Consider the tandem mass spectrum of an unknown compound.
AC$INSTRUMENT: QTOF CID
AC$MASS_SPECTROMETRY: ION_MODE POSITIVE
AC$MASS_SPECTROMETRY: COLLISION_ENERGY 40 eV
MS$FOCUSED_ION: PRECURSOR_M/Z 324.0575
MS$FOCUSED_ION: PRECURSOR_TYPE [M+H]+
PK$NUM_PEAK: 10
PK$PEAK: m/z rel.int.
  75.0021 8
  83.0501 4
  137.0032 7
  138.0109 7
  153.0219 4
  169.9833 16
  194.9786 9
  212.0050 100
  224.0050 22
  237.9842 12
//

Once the [M+H]+ adduct is accounted for, M = 324.0575 - 1.0073 = 323.0502 Da.
Formula: C14H14ClN3O2S, +2.2 ppm, RDBE 9 (one of 87 candidates at 10 ppm).
Major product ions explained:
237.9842 C9H5ClN3OS+, loss of C5H10O
224.0050 C9H7ClN3S+, loss of C5H8O2
212.0050 C8H7ClN3S+, loss of C6H8O2
194.9786 C8H4ClN2S+, loss of C6H11NO2
83.0501 C5H7O+, loss of C9H8ClN3OS
Answer: N-[5-(2-chlorophenyl)-1,3,4-thiadiazol-2-yl]-5-methyloxolane-3-carboxamide; C14H14ClN3O2S; CC1CC(C(=O)Nc2nnc(-c3ccccc3Cl)s2)CO1
Stereoisomers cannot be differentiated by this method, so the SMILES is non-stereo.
